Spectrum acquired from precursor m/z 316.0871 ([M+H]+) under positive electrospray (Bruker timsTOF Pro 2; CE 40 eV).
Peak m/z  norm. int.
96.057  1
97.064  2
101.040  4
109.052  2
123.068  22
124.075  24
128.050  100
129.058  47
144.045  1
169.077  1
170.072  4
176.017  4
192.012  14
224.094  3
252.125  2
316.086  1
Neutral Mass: 315.0790
Precursor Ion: C14H14N5O2S+
Fragments: 192.012 C9H6NO2S+, 176.017 C9H6NOS+, 129.058 C9H7N+, 128.050 C9H6N+, 123.068 C5H7N4+
Formula: C14H13N5O2S
Rdbe: 11
Groups: aniline nitrogen, sulfonamide, benzene ring, pyridine
Smiles: O=S(=O)(c1cccc2cccnc12)N1CCCn2ncnc21
